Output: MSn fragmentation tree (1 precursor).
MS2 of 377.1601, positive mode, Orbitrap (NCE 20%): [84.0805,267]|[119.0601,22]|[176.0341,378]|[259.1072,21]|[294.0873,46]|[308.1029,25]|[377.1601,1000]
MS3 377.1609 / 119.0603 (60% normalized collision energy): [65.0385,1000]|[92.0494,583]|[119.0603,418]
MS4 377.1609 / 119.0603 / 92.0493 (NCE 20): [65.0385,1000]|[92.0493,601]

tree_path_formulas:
C21H21N4O3+, minus C14H14N2O3 gives C7H7N2+, minus CHN gives C6H6N+
{"adduct": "[M+H]+", "formula": "C21H20N4O3", "smiles": "O=C1COc2ccc(C(=O)N3CCCCC3c3nc4ccccc4[nH]3)cc2N1"}
